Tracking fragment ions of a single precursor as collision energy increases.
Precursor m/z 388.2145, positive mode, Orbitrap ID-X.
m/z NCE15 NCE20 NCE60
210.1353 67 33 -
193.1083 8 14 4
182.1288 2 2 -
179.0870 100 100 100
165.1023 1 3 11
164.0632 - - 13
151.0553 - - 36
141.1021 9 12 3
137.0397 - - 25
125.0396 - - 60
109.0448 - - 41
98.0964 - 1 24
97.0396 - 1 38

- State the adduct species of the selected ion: [M+H]+
- MS2 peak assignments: 210.1353 C9H16N5O+, 193.1083 C9H13N4O+, 179.0870 C11H12FO+, 165.1023 C9H13N2O+, 164.0632 C10H9FO+, 151.0553 C9H8FO+, 141.1021 C7H13N2O+, 137.0397 C8H6FO+
- Which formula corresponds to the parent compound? C20H26FN5O2
- What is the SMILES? CC1(C)CC(NC(=O)N2CCC(Cn3ccnn3)CC2)c2ccc(F)cc2O1
